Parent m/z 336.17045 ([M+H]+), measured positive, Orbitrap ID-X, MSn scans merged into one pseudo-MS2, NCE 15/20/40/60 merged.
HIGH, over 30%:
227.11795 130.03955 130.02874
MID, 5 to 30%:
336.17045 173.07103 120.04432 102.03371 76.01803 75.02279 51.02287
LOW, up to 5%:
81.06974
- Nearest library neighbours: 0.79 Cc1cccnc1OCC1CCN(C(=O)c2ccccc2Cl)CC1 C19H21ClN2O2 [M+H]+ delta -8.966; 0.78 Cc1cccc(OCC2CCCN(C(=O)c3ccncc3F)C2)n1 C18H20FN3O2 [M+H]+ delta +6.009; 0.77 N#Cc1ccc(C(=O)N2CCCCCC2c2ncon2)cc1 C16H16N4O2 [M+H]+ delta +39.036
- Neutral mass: 335.1634
- Formulas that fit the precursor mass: C10H19F2N9O2 (+0.6 ppm), C20H21N3O2 (-0.6 ppm), C14H27Cl2N5 (-3.5 ppm); 19 CHNOPSFCl formulas within 5 ppm
- Which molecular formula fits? C20H21N3O2
- Any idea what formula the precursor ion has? C20H22N3O2+
- Product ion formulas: 227.11795 C14H15N2O+, 130.02874 C8H4NO+, 75.02279 C6H3+
- Annotated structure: Cc1cccc(OCC2CCCN(C(=O)c3cccc(C#N)c3)C2)n1
